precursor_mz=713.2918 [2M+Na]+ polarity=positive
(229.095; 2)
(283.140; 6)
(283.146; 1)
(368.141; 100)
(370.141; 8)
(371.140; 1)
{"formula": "C18H23N3O2S", "precursor_ion": "C36H46N6NaO4S2+", "smiles": "CCC(C)(NC(=O)CNC(=O)c1cc(C)cc(C)c1)c1nccs1", "name": "2-[(3,5-dimethylphenyl)formamido]-N-[2-(1,3-thiazol-2-yl)butan-2-yl]acetamide", "instrument": "Bruker timsTOF Pro 2", "collision_energy": "60 eV", "ccs": "269.7"}
